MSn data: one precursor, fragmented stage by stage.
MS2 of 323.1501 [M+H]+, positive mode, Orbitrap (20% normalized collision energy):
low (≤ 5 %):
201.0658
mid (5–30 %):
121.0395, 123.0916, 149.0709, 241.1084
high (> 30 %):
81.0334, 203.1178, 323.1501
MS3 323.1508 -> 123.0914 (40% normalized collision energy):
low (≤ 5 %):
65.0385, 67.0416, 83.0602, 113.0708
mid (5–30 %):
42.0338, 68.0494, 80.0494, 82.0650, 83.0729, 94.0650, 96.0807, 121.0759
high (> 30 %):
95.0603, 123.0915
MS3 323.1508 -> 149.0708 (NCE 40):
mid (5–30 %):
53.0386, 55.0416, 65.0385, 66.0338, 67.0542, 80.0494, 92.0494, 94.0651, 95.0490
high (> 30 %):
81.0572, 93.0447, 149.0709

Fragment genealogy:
C18H19N4O2+ -(C11H8N2O2)-> C7H11N2+
C18H19N4O2+ -(C10H10N2O)-> C8H9N2O+
State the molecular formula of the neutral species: C18H18N4O2
SMILES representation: Cn1nc2c(c1C(=O)N(Cc1ccco1)c1ccccn1)CCC2
